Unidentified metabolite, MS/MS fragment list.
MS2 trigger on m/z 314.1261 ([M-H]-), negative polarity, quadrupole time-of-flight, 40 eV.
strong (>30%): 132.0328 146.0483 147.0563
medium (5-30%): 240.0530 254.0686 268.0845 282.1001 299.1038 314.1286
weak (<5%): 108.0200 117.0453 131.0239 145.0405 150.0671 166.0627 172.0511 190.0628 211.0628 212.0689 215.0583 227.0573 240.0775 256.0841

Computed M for [M-H]-: 314.1261 + 1.0073 = 315.1334
10 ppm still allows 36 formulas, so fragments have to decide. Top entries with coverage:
C15H17N5O3 +0.8 ppm, 100%
C9H18N9O2P +4.0 ppm, 99%
C13H22N3O4P -4.5 ppm, 99%
C14H21NO7 +5.0 ppm, 97%
C13H16F3N5O +8.5 ppm, 99%
Chosen: C15H17N5O3. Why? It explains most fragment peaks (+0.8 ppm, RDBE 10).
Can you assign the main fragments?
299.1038 C14H13N5O3-, loss of a methyl radical (CH3)
282.1001 C14H12N5O2-, loss of methanol (CH4O)
268.0845 C13H10N5O2-, loss of C2H6O
254.0686 C12H8N5O2-, loss of C3H8O
240.0530 C11H6N5O2-, loss of C4H10O
166.0627 C7H8N3O2-, loss of C8H8N2O
147.0563 C8H7N2O-, loss of C7H9N3O2
Bond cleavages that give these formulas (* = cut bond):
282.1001 *CCn1ccc(NC(=O)c2ccc3c(c2)[nH]c(=O)n3C)n1
268.0845 *Cn1ccc(NC(=O)c2ccc3c(c2)[nH]c(=O)n3C)n1
254.0686 *n1ccc(NC(=O)c2ccc3c(c2)[nH]c(=O)n3C)n1
240.0530 *n1ccc(NC(=O)c2ccc3c(c2)[nH]c(=O)n3*)n1
Correct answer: COCCn1ccc(NC(=O)c2ccc3c(c2)[nH]c(=O)n3C)n1 with formula C15H17N5O3
